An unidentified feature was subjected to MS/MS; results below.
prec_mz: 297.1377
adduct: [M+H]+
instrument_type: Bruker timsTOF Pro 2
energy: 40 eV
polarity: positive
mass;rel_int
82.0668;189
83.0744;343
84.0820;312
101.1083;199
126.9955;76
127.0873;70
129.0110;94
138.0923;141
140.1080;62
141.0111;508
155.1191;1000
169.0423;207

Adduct [M+H]+ -> M = 297.1377 - 1.0073 = 296.1304 Da
Mass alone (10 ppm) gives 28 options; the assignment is C15H21ClN2O2, error +4.3 ppm, RDBE 6.
Interpretation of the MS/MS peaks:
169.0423 C9H10ClO+, loss of C6H12N2O
155.1191 C8H15N2O+, loss of C7H7ClO
141.0111 C7H6ClO+, loss of C8H16N2O
138.0923 C8H12NO+, loss of C7H10ClNO
129.0110 C6H6ClO+, loss of C9H16N2O
101.1083 C5H13N2+, loss of C10H9ClO2
84.0820 C5H10N+, loss of C10H12ClNO2
83.0744 C5H9N+, loss of C10H13ClNO2
82.0668 C5H8N+, loss of C10H14ClNO2
Parts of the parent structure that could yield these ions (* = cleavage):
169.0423 *C(CC)Oc1ccccc1Cl
155.1191 *CC(*)C(=O)N1CCC(CN)C1
141.0111 *C(*)Oc1ccccc1Cl
138.0923 *C1CCN(C(=O)C(*)CC)C1
The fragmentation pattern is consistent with CCC(Oc1ccccc1Cl)C(=O)N1CCC(CN)C1, formula C15H21ClN2O2.
